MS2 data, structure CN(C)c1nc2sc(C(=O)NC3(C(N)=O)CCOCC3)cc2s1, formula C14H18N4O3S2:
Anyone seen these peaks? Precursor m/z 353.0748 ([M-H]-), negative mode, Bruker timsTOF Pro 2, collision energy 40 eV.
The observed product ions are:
mz = 94.9841 167.9819 167.9845 169.0621 183.0061
rel_int = 53 3 2 100 91
ion = - [C6H4N2S2-] - [C7H9N2O3-] [C7H7N2S2-]
